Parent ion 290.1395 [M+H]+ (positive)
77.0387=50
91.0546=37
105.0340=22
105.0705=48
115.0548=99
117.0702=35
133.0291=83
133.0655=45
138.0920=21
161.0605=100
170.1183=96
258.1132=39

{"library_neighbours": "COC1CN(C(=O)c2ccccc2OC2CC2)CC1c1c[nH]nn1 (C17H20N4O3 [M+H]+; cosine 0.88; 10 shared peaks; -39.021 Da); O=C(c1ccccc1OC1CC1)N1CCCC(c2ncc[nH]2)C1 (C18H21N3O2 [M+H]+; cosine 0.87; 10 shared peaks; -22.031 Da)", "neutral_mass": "289.1314", "formula": "C16H19NO4", "fragments": "258.1132 C15H16NO3+, 161.0605 C10H9O2+, 133.0655 C9H9O+, 133.0291 C8H5O2+, 115.0548 C9H7+, 105.0705 C8H9+, 91.0546 C7H7+, 77.0387 C6H5+", "groups": "ester; amide; methoxy; benzene ring", "smiles": "c1ccc(C(=O)NCC2(C(=O)OC)CC2)c(OC2CC2)c1", "instrument": "Bruker timsTOF Pro 2", "collision_energy": "stepped 20/40/60 eV", "ccs": "166.1"}
